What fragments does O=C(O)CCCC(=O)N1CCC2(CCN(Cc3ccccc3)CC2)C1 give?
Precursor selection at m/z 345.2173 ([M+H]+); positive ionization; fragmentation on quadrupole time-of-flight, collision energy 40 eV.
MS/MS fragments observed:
91.055 100 C7H7+
122.097 5 C8H12N+
139.124 2 C8H15N2+
231.186 4 C15H23N2+
237.160 4 C13H21N2O2+
299.213 3 C19H27N2O+
327.207 11 C20H27N2O2+
345.218 11 C20H29N2O3+
CCS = 186.9
